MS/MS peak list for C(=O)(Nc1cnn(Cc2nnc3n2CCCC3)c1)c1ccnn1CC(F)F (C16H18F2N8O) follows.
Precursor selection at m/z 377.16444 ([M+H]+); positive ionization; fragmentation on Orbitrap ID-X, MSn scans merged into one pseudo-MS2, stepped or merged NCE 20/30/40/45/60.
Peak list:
ion 53.03853: 0.02; ion 55.05417: 0.11; ion 82.06496: 0.09; ion 93.05716: 0.03; ion 136.08666: 1.00; ion 377.16412: 0.23
